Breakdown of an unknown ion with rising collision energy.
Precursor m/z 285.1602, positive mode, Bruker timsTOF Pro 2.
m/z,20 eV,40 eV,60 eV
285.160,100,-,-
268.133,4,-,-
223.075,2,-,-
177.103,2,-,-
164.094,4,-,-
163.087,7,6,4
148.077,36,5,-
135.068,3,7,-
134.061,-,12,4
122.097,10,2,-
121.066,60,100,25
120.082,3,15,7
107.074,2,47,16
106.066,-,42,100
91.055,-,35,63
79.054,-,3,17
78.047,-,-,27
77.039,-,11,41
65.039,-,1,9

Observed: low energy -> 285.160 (C17H21N2O2+) base peak; high energy -> 106.066 (C7H8N+) base peak.
{"adduct": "[M+H]+", "formula": "C17H20N2O2", "smiles": "COc1cccc(CNC(=O)c2cccc(N(C)C)c2)c1"}
